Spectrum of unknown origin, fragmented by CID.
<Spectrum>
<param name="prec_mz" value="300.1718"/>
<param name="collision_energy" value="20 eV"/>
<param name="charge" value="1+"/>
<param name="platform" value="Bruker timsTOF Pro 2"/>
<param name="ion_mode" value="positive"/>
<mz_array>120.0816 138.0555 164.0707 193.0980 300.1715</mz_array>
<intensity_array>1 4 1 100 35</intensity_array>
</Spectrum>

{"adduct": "[M+H]+", "formula": "C17H21N3O2", "smiles": "Cc1cccc(CCN2CCN(C(=O)c3ccco3)CC2)n1"}
